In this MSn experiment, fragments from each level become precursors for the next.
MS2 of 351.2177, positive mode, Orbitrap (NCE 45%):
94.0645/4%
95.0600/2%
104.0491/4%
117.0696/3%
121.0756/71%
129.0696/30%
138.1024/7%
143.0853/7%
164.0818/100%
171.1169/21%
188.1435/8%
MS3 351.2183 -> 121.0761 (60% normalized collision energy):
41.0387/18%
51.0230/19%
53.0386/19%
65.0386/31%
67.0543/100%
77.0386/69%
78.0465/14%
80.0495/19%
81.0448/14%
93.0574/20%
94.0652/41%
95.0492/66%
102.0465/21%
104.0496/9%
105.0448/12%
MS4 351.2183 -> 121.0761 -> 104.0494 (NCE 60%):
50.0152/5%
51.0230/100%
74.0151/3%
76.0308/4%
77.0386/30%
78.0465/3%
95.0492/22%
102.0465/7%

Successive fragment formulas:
C21H27N4O+ -(C14H18N2O)-> C7H9N2+ -(H3N)-> C7H6N+
adduct: [M+H]+
formula: C21H26N4O
smiles: O=C(NC1CCc2nc[nH]c2C1)NC1C2CCC1Cc1ccccc1C2
